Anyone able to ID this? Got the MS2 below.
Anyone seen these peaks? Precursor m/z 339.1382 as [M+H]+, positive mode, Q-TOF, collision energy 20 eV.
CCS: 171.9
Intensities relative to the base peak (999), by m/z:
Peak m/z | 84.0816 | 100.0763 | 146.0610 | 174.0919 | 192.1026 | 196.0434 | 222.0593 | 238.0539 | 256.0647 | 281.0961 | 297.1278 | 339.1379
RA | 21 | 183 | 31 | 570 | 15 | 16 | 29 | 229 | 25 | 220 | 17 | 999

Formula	C16H22N2O4S
Smiles	CC(=O)N1CCCc2ccc(S(=O)(=O)N3CCOCC3C)cc21
